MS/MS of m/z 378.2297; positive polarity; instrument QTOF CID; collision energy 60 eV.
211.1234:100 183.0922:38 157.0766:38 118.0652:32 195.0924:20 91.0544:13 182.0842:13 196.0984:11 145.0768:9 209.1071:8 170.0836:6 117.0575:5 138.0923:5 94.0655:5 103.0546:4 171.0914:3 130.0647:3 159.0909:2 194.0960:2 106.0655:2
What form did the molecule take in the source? [M+H]+. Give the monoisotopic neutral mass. 377.2216. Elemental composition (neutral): C22H27N5O. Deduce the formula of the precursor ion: C22H28N5O+. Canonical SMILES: C1CCC(c2nc(-c3ccccc3)c[nH]2)N(C(=O)CCCn2ccnc2C)C1.
